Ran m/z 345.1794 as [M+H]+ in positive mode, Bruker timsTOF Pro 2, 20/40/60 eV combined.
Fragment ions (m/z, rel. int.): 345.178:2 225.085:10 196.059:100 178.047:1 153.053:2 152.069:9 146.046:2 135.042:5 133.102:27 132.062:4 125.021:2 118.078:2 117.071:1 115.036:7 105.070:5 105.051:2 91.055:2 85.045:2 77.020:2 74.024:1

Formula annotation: C17H23F3N2O2. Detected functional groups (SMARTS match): alcohol; urea; benzene ring; piperidine; trifluoromethyl. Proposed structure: Cc1cc(C)c(CNC(=O)N2CCC(O)(C(F)(F)F)CC2)c(C)c1. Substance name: 4-hydroxy-4-(trifluoromethyl)-N-[(2,4,6-trimethylphenyl)methyl]piperidine-1-carboxamide.
